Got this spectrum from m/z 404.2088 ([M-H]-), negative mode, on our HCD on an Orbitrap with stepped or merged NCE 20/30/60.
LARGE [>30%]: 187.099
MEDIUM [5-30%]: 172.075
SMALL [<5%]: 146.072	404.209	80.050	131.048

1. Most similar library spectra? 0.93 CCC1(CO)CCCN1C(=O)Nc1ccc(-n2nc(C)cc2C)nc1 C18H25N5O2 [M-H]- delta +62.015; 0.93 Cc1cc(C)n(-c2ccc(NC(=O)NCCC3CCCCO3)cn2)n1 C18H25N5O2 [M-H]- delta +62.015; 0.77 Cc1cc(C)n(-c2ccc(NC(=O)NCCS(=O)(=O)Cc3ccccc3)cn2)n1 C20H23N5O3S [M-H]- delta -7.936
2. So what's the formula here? C23H27N5O2
3. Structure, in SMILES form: C(c1cccc(OC)c1)C1CCCN1C(=O)Nc1ccc(-n2nc(C)cc2C)nc1
